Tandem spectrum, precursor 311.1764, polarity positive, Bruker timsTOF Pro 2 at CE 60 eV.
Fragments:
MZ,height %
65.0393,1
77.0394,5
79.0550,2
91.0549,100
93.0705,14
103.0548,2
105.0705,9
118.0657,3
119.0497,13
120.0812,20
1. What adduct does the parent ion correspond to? [M+H]+
2. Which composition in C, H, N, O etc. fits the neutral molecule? C19H22N2O2
3. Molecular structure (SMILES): c12ccccc1C(C(=O)NCc1ccccc1CN(C)C)CO2
